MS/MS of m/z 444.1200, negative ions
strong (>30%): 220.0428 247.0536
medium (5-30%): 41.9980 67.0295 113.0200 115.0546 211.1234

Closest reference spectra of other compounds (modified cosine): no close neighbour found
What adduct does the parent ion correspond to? [M-H]-
What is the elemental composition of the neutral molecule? C22H21F2N3O3S
What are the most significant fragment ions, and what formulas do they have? 247.0536 C12H11N2O2S-; 220.0428 C11H10NO2S-; 41.9980 CNO-
Groups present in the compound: amide, sulfonamide, benzene ring, aryl fluoride
Please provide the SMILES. CC1=C(c2ccccc2)S(=O)(=O)N=C1N1CCCN(C(=O)c2cc(F)cc(F)c2)CC1
What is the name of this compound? (3,5-DIFLUOROPHENYL)[4-(4-METHYL-1,1-DIOXIDO-5-PHENYL-3-ISOTHIAZOLYL)-1,4-DIAZEPAN-1-YL]METHANONE
Instrument: Orbitrap ID-X
Collision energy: 60% (normalized)
